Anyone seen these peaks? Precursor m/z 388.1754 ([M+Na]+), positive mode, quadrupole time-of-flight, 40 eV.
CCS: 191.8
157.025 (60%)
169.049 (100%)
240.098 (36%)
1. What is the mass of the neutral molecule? 365.1852
2. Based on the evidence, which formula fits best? C20H23N5O2
3. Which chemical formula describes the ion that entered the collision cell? C20H23N5NaO2+
4. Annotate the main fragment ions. 240.098 C13H15NNaO2+, 169.049 C7H6N4Na+, 157.025 C8H6NaO2+
5. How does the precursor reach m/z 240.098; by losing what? C7H8N4
6. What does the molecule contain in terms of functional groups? amide; secondary amine; benzene ring; pyridine; pyrrolidine
7. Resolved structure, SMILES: O=C(COc1ccccc1CNCc1nnc2ccccn12)N1CCCC1
